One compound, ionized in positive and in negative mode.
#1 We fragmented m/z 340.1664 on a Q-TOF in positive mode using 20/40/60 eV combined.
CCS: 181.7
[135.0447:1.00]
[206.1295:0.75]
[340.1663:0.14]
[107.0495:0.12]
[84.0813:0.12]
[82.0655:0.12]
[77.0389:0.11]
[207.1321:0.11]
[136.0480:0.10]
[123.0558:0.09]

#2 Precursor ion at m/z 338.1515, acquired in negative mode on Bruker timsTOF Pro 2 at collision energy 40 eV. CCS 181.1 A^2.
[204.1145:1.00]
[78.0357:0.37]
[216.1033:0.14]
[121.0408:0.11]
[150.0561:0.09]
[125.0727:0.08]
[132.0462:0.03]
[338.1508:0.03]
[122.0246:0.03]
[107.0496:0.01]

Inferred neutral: 339.1591 from 340.1664 as [M+H]+, 339.1588 from 338.1515 as [M-H]-
FORMULA: C19H21N3O3
FRAGMENTS: from the [M-H]- precursor, 216.1033 C13H14NO2-; 204.1145 C11H14N3O-; 150.0561 C8H8NO2-; 121.0408 C6H5N2O-; 78.0357 C5H4N-
NAME: N-[1-(2-hydroxy-4-methylbenzoyl)piperidin-4-yl]pyridine-4-carboxamide
SMILES: Cc1ccc(C(=O)N2CCC(NC(=O)c3ccncc3)CC2)c(O)c1
